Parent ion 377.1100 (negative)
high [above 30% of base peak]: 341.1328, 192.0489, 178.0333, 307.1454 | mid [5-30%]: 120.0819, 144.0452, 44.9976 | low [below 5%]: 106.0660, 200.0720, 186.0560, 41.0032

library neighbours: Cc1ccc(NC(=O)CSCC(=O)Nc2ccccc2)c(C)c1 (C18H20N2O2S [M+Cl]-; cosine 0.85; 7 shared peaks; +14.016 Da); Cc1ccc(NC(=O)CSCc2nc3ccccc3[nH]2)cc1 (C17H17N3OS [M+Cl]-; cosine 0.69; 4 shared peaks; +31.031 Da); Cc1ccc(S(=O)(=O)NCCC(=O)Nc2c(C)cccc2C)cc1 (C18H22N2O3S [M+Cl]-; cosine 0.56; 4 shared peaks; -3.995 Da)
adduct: [M+Cl]-
candidate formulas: C13H21F3N2O5 (+1.0 ppm), C19H22N2O2S (+1.2 ppm), C18H27ClO2S (-4.2 ppm), C13H25Cl2FN4O (+4.8 ppm); 31 CHNOPSFCl formulas within 5 ppm
formula: C19H22N2O2S
precursor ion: C19H22ClN2O2S-
smiles: C(=O)(CSCC(=O)Nc1ccc(C)cc1)Nc1ccccc1CC
instrument: Orbitrap ID-X, MSn scans merged into one pseudo-MS2
collision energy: stepped or merged NCE 15/20/40/60
